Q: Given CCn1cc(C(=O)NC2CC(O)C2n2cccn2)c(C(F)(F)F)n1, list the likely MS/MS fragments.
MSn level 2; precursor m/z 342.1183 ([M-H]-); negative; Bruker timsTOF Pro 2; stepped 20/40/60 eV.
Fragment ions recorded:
| m/z | rel. int. |
|---|---|
| 324.108 | 47 |
| 232.071 | 56 |
| 217.047 | 35 |
| 188.008 | 42 |
| 163.050 | 100 |
| 148.052 | 26 |
| 135.057 | 7 |
| 123.037 | 8 |
